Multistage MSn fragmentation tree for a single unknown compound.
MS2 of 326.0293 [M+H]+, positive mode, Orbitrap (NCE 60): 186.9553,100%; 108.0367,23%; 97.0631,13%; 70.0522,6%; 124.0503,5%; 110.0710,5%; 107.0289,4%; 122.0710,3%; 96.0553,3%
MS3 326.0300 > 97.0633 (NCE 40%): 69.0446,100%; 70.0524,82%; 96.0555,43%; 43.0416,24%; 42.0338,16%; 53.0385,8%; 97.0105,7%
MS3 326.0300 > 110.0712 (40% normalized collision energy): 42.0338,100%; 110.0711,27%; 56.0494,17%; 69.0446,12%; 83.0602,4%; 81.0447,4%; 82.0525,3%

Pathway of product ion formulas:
C13H14BrFN3O+ -(C9H7BrFO)-> C4H7N3+
C13H14BrFN3O+ -(C8H6BrFO)-> C5H8N3+
Q: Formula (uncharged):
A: C13H13BrFN3O
Q: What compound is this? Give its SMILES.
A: CC(=O)N(Cc1cc(F)ccc1Br)c1cnn(C)c1
